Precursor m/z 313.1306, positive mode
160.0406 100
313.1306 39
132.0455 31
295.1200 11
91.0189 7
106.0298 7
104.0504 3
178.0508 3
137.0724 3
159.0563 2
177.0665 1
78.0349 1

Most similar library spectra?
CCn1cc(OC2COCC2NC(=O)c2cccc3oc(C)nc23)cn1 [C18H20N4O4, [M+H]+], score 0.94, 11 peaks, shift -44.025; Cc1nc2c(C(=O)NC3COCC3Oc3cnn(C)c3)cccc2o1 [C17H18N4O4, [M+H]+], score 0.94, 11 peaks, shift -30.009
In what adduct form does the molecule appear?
[M+H]+
Neutral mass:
312.1222
Molecular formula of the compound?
C16H16N4O3
What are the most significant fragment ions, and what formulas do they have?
295.1200 C16H15N4O2+, 160.0406 C9H6NO2+, 132.0455 C8H6NO+, 106.0298 C6H4NO+
functional_groups:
amide, alcohol, benzene ring, pyrazole
Report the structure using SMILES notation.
OC1CC(NC(=O)c2cccc3oc(C)nc23)C1n1cccn1
Instrument:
Bruker timsTOF Pro 2
CE:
stepped 20/40/60 eV
Collision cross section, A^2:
169.2
